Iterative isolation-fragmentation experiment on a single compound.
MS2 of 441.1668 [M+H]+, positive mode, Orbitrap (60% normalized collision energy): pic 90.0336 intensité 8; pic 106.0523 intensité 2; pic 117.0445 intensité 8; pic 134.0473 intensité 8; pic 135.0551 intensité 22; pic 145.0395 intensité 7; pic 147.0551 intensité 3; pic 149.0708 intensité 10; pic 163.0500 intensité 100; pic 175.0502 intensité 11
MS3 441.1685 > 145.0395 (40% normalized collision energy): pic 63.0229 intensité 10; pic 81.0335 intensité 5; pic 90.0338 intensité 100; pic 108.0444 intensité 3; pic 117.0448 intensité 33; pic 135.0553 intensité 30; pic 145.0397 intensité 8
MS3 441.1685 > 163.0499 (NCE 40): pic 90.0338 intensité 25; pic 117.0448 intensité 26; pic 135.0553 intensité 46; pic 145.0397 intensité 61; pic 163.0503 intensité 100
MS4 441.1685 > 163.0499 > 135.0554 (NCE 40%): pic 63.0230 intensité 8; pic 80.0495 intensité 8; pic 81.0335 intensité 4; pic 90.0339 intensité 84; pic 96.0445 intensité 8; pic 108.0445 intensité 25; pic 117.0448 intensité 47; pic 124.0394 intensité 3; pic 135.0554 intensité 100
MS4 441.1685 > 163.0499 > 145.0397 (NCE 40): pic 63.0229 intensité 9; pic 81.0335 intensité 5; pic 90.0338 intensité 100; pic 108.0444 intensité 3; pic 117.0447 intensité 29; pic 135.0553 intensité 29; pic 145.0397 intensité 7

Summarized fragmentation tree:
C24H21N6O3+ -(C16H16N4O2)-> C8H5N2O+
C24H21N6O3+ -(C16H14N4O)-> C8H7N2O2+ -(CO)-> C7H7N2O+
C24H21N6O3+ -(C16H14N4O)-> C8H7N2O2+ -(H2O)-> C8H5N2O+
1. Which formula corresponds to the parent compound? C24H20N6O3
2. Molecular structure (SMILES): COc1ccn2c(C(=O)Nc3ccc(NC(=O)c4cc5ccccn5n4)cc3C)cnc2c1
